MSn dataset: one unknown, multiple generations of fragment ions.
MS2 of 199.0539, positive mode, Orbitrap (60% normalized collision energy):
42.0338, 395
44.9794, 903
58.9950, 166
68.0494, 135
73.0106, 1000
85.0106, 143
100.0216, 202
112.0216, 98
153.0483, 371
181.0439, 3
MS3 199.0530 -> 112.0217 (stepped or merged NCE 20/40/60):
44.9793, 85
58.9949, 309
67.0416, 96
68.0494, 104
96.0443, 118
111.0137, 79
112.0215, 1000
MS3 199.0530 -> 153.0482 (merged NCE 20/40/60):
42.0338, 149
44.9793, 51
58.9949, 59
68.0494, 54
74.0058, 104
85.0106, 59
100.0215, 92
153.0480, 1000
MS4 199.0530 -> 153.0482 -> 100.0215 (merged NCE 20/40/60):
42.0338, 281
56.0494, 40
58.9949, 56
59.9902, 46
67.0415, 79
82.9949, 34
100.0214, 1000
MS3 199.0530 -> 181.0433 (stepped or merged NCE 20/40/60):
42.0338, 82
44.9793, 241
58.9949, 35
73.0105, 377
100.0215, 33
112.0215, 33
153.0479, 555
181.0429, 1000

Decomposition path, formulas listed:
C8H11N2O2S+ -(CH2O2)-> C7H9N2S+ -(C3H3N)-> C4H6NS+
C8H11N2O2S+ -(H2O)-> C8H9N2OS+
Q: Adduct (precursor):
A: [M+H]+
Q: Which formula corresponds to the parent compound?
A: C8H10N2O2S
Q: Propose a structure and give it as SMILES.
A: C1CC1Nc1snc(C)c1C(=O)O
